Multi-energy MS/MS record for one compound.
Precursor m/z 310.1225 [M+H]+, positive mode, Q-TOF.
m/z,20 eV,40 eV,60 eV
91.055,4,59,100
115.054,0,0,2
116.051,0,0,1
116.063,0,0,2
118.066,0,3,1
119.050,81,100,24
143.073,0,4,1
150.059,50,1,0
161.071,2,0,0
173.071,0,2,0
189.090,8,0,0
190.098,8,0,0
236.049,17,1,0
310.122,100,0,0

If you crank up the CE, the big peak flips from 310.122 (C14H20N3O3S+) to 91.055 (C7H7+).
Determine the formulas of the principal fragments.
236.049 C10H10N3O2S+; 150.059 C5H12NO2S+; 91.055 C7H7+
Top-ranked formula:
C14H19N3O3S
What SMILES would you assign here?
S(=O)(=O)(CCCC)NCc1noc(-c2ccccc2C)n1
